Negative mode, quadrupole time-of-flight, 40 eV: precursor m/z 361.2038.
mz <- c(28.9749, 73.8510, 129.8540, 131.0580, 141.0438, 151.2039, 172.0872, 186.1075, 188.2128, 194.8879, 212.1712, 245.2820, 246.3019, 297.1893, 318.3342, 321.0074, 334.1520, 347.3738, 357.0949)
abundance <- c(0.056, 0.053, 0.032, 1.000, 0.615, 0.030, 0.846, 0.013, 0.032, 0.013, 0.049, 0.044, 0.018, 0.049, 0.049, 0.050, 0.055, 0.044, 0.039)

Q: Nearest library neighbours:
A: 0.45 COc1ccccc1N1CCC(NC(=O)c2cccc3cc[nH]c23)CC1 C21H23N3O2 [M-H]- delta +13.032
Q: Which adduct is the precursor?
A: [M-H]-
Q: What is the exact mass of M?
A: 362.2107
Q: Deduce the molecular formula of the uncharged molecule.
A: C22H26N4O
Q: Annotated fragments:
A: 172.0872 C10H10N3-; 141.0438 C9H5N2-
Q: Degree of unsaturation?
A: 12
Q: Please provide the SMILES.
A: CC(C)c1ccc(C(=O)N2CCN(Cc3nc4ccccc4[nH]3)CC2)cc1
